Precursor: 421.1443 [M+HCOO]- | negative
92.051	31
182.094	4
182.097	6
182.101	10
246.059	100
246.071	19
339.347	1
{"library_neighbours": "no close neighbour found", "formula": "C19H24N2O4S", "groups": "amide; alcohol; aniline nitrogen; sulfonamide; benzene ring", "smiles": "Cc1ccc(S(=O)(=O)N(CCC(=O)NCC(C)O)c2ccccc2)cc1", "instrument": "Bruker timsTOF Pro 2", "collision_energy": "60 eV", "ccs": "193.4"}
